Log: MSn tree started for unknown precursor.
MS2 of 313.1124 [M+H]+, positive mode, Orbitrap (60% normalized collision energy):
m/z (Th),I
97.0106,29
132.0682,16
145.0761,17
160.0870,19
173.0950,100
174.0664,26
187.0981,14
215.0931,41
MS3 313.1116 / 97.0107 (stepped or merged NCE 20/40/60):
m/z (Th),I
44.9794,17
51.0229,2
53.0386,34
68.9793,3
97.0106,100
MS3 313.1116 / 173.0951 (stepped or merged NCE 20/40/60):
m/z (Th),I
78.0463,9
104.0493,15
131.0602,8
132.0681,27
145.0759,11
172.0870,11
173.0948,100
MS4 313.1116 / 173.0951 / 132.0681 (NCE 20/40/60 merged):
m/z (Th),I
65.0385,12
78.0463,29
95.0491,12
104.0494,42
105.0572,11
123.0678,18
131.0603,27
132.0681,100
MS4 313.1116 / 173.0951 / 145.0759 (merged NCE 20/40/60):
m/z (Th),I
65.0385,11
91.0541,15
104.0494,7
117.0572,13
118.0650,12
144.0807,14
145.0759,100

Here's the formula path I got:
C16H17N4OS+, minus C11H12N4O gives C5H5S+
FORMULA	C16H16N4OS
SMILES	Cn1cc(-c2cc(CNC(=O)Cc3cccs3)ccn2)cn1
